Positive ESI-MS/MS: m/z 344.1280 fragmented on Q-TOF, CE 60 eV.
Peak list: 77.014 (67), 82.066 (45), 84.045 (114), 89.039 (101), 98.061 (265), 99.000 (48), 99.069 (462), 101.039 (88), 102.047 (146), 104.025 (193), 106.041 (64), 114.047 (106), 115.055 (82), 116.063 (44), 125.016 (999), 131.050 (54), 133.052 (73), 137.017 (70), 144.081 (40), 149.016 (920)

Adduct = [M+H]+
Neutral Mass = 343.1200
Precursor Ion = C17H19ClN5O+
Fragments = 149.016 C9H6Cl+, 125.016 C7H6Cl+, 114.047 C9H6+, 104.025 C5H2N3+, 102.047 C8H6+, 98.061 C5H8NO+, 89.039 C7H5+, 84.045 C4H6NO+
Diagnostic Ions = 125.016 = chlorobenzyl
Formula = C17H18ClN5O
Rdbe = 11
Groups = tertiary amine; nitrile; benzene ring; morpholine; aryl chloride
Smiles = C(Nc1cnc(C#N)cn1)(c1ccc(Cl)cc1)C1CN(C)CCO1
